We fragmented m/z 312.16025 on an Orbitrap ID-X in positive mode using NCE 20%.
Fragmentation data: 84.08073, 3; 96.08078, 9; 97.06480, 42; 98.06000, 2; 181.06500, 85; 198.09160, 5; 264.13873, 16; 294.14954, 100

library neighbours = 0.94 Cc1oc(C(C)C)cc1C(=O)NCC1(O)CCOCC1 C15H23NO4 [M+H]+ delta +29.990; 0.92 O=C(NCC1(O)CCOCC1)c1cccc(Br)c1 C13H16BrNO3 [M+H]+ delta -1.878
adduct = [M+H]+
neutral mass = 311.1521
formula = C19H21NO3
fragments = 294.14954 C19H20NO2+, 264.13873 C18H18NO+, 181.06500 C13H9O+, 97.06480 C6H9O+, 96.08078 C6H10N+
neutral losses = H2O (water) to 294.14954
smiles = O=C(NCC1(O)CCOCC1)c1ccc(-c2ccccc2)cc1
